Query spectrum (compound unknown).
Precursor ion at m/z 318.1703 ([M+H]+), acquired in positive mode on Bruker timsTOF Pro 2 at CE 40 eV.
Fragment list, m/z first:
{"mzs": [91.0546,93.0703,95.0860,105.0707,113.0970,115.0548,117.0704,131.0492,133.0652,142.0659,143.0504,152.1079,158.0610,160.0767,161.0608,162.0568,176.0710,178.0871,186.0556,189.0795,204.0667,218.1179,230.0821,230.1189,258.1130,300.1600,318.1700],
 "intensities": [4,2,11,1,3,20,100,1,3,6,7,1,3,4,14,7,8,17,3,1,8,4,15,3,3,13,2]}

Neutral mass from [M+H]+: 318.1703 - 1.0073 = 317.1630 Da.
Mass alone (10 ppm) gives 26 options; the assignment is C18H23NO4, error +1.0 ppm, RDBE 8.
Fragment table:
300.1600 C18H22NO3+, loss of water (H2O)
230.0821 C13H12NO3+, loss of C5H12O
178.0871 C10H12NO2+, loss of C8H12O2
161.0608 C10H9O2+, loss of C8H15NO2
117.0704 C9H9+, loss of C9H15NO4
115.0548 C9H7+, loss of C9H17NO4
95.0860 C7H11+, loss of C11H13NO4
Observed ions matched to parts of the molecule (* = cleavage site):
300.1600 *C(=O)c1cccc2c1CCN(C(=O)C1CCCOC1CC)C2
230.0821 *CC(*)C(=O)N1CCc2c(cccc2C(=O)O)C1
178.0871 *N1CCc2c(cccc2C(=O)O)C1
161.0608 *CCc1c(C*)cccc1C(=O)O
Our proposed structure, CCC1OCCCC1C(=O)N1CCc2c(cccc2C(=O)O)C1, matches the formula C18H23NO4.
